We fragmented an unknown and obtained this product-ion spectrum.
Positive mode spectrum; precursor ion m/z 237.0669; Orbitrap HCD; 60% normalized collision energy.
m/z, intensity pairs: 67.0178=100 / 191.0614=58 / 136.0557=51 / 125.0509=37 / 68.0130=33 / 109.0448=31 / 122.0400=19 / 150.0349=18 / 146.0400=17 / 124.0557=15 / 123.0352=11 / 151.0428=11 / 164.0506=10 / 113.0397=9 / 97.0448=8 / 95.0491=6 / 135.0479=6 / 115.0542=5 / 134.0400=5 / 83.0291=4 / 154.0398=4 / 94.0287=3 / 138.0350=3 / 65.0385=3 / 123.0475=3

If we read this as [M+H]+, the neutral should be 237.0669 - 1.0073 = 236.0596 Da.
Q: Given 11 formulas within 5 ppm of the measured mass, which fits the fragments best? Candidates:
C11H9FN2O3 -0.4 ppm, 99%
C9H11F3N2S +0.5 ppm, 40%
C6H10ClFN6O +3.2 ppm, 44%
C14H8N2O2 +4.4 ppm, 32%
m/z 191.0614: C10H8FN2O+ (C11H9FN2O3); unassigned (C6H10ClFN6O).
The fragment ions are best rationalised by C11H9FN2O3 (delta -0.4 ppm, RDBE 8).
Annotated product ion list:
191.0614 C10H8FN2O+, loss of formic acid (or H2O + CO) (CH2O2)
109.0448 C7H6F+, loss of C4H4N2O3; fluorobenzyl
97.0448 C6H6F+, loss of C5H4N2O3
68.0130 C3H2NO+, loss of C8H8FNO2
Fragment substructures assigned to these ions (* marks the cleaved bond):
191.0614 *Cc1cc(=O)n(-c2ccc(F)cc2)[nH]1
97.0448 *c1ccc(F)cc1
Spectrum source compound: O=C(O)Cc1cc(=O)n(-c2ccc(F)cc2)[nH]1, C11H9FN2O3.
Exact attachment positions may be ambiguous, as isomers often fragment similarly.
